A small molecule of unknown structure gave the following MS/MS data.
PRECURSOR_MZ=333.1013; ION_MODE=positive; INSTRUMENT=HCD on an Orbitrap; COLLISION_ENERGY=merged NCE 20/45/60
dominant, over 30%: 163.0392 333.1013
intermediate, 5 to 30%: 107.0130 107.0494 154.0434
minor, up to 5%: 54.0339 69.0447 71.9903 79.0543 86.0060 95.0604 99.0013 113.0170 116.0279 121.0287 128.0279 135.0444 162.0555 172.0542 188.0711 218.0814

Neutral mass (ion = [M+H]+): 333.1013 - 1.0073 = 332.0940 Da.
Formula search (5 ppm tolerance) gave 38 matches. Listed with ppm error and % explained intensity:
C14H18ClFN2O4 +0.3 ppm, 95%
C13H18FN2O5P +0.9 ppm, 93%
C15H16N4O3S -0.9 ppm, 100%
C12H17FN4O4S -4.3 ppm, 100%
Rather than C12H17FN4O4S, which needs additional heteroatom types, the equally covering C15H16N4O3S is selected (-0.9 ppm, RDBE 10).
Key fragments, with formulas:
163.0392 C9H7O3+, loss of C6H10N4S
154.0434 C6H8N3S+, loss of C9H9NO3
107.0494 C7H7O+, loss of C8H10N4O2S
107.0130 C6H3O2+, loss of C9H14N4OS
79.0543 C6H7+, loss of C9H10N4O3S
54.0339 C3H4N+, loss of C12H13N3O3S
Observed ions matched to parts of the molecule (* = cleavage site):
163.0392 *C(=O)c1cccc2c1OCCO2
154.0434 *C1CN(c2nnc(C)s2)C1
54.0339 *C1CN(*)C1
Note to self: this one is Cc1nnc(N2CC(NC(=O)c3cccc4c3OCCO4)C2)s1, C15H16N4O3S.
